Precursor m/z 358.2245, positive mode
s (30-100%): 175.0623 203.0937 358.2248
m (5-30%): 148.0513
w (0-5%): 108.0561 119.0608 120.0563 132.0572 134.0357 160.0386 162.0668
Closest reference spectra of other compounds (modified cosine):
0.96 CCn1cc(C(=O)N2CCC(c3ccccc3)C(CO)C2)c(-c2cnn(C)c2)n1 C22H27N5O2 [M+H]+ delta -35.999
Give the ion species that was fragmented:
[M+H]+
Which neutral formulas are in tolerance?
C19H27N5O2 (+2.1 ppm), C15H32FNO7 (+2.6 ppm), C14H33FN3O4P (-5.7 ppm); 29 CHNOPSFCl formulas within 10 ppm
Which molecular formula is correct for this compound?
C19H27N5O2
Fragment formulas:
203.0937 C10H11N4O+, 175.0623 C8H7N4O+, 148.0513 C7H6N3O+, 134.0357 C6H4N3O+, 120.0563 C6H6N3+
Determine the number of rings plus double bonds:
9
Which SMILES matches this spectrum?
n1c(-c2cnn(C)c2)c(C(=O)N2CCC3(CC(OCC)C3)C2)cn1CC
Instrument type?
Bruker timsTOF Pro 2
Collision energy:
stepped 20/40/60 eV
Collision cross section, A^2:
194.9
